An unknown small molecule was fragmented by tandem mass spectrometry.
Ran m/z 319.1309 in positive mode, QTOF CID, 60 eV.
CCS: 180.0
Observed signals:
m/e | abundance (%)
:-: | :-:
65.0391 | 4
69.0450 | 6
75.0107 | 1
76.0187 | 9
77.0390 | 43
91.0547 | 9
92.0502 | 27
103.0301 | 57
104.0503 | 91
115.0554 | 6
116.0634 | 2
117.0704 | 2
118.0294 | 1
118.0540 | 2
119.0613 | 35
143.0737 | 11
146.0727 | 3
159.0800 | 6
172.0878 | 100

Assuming [M+H]+, subtracting the adduct gives 319.1309 - 1.0073 = 318.1236 Da for the neutral.
Elemental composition C17H14N6O (+2.2 ppm, RDBE 14), picked from 56 formulas within 10 ppm.
Key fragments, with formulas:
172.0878 C10H10N3+, loss of C7H5N3O
146.0727 C8H8N3+, loss of C9H7N3O
119.0613 C7H7N2+, loss of C10H8N4O
103.0301 C6H3N2+, loss of C11H12N4O
77.0390 C6H5+, loss of C11H10N6O; phenyl
76.0187 C5H2N+, loss of C12H13N5O
On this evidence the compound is 5-cyano-N-[2-(3-phenyl-1H-1,2,4-triazol-5-yl)ethyl]pyridine-2-carboxamide (C17H14N6O), SMILES N#Cc1ccc(C(=O)NCCc2nc(-c3ccccc3)n[nH]2)nc1.
Be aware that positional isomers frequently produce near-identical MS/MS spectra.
